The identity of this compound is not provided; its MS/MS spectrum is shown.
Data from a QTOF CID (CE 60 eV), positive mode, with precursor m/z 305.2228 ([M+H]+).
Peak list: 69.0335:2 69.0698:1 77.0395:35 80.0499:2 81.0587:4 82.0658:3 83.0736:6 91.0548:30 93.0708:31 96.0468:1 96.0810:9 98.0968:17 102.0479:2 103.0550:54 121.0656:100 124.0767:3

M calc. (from [M+H]+): 305.2228 - 1.0073 = 304.2155 Da
Of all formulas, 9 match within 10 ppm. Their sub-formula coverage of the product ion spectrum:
C11H28N8S -0.8 ppm, 25%
C18H28N2O2 +1.5 ppm, 100%
C13H29ClN6 +4.3 ppm, 47%
C11H25FN8O +6.5 ppm, 27%
C16H27F3N2 +9.5 ppm, 24%
Discriminating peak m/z 124.0767: C18H28N2O2 explains as C7H10NO+; C13H29ClN6 has no candidate.
Of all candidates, C18H28N2O2 explains the product ions best (+1.5 ppm, RDBE 6).
Fragment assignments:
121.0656 C8H9O+, loss of C10H20N2O
103.0550 C8H7+, loss of C10H22N2O2
93.0708 C7H9+, loss of C11H20N2O2
91.0548 C7H7+, loss of C11H22N2O2; benzyl/tropylium
77.0395 C6H5+, loss of C12H24N2O2; phenyl
It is rac-(2R,3R)-1,2-dimethyl-N-{2-[4-(propan-2-yloxy)phenyl]ethyl}pyrrolidine-3-carboxamide, C18H28N2O2; SMILES string CC(C)Oc1ccc(CCNC(=O)C2CCN(C)C2C)cc1.
